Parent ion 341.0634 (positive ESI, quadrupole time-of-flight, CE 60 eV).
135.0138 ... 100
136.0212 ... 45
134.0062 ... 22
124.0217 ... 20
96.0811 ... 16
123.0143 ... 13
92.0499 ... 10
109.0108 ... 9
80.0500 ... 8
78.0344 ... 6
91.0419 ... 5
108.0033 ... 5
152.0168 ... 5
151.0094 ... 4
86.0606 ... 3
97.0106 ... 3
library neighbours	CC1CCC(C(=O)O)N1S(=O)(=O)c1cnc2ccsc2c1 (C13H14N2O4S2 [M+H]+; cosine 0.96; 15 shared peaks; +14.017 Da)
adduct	[M+H]+
candidate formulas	C14H16N2O4S2 (+2.9 ppm), C11H21Cl2F2O3P (-3.6 ppm), C10H20Cl2F2N2O2S (-8.6 ppm), C12H18Cl2N2O5 (-9.3 ppm); 120 CHNOPSFCl formulas within 10 ppm
formula	C14H16N2O4S2
fragments	136.0212 C7H6NS+, 135.0138 C7H5NS+, 134.0062 C7H4NS+, 96.0811 C6H10N+, 80.0500 C5H6N+
smiles	CCC1C(C(=O)O)CCN1S(=O)(=O)c1cnc2ccsc2c1
name	2-ethyl-1-{thieno[3,2-b]pyridine-6-sulfonyl}pyrrolidine-3-carboxylic acid
